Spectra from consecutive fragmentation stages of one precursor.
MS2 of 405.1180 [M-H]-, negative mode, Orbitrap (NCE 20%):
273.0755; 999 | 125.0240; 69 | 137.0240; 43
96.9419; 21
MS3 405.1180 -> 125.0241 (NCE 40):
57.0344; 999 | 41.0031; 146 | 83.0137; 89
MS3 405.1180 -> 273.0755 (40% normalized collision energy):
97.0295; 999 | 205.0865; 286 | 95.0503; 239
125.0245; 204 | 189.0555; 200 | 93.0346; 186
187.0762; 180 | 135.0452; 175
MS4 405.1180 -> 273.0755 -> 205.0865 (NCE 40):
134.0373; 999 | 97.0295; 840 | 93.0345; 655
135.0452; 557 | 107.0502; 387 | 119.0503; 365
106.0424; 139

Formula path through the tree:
C20H21O9- -(C14H16O6)-> C6H5O3-
C20H21O9- -(C5H8O4)-> C15H13O5- -(C3O2)-> C12H13O3-
- State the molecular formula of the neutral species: C20H22O9
- Chemical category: Phenylpropanoids and polyketides > Flavonoids > Flavonoid glycosides
- Candidate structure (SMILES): OCC1OC(Oc2cc(O)c3c(c2)OC(c2ccc(O)cc2)C(O)C3)C(O)C1O
